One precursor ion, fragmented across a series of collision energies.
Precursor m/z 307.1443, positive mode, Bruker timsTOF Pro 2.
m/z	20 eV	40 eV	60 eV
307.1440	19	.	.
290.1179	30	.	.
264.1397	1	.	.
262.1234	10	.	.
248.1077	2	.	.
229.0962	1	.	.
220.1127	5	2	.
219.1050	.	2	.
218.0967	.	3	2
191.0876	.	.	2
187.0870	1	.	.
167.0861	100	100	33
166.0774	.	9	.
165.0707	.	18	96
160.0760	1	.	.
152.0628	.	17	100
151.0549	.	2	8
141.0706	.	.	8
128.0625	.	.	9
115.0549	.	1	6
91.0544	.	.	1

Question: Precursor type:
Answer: [M+H]+
Question: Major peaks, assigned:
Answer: 290.1179 C19H16NO2+, 167.0861 C13H11+, 165.0707 C13H9+
Question: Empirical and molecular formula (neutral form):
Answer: C19H18N2O2
Question: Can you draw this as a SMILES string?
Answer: Cc1oncc1NC(=O)CC(c1ccccc1)c1ccccc1
